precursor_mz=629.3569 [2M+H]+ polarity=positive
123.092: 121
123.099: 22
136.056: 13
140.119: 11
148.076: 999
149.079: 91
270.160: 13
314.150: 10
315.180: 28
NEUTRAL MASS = 314.1743
FORMULA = C17H22N4O2
PRECURSOR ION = C34H45N8O4+
GROUPS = amide, secondary amine, benzene ring, pyrazole
SMILES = CC(C)n1ccc(CNC(=O)C2NCCOc3ccccc32)n1
INSTRUMENT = Bruker timsTOF Pro 2
COLLISION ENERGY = 60 eV
CCS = 246.3
